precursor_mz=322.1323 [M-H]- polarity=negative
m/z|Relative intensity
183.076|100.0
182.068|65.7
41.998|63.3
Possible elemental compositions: C14H18FN5O3 (+0.6 ppm), C11H23Cl2N7 (+1.2 ppm), C17H17N5O2 (+4.2 ppm), C13H22FNO7 (+4.8 ppm); 17 CHNOPSFCl formulas within 5 ppm. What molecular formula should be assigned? C14H18FN5O3. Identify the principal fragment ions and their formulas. 41.998 CNO-. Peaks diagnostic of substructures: 41.998 = cyanate. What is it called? 4-(5-Fluoropyrimidin-2-yl)-N-(oxan-4-yl)-3-oxopiperazine-1-carboxamide. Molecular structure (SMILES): O=C(NC1CCOCC1)N1CCN(c2ncc(F)cn2)C(=O)C1. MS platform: Orbitrap ID-X. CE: NCE 60.
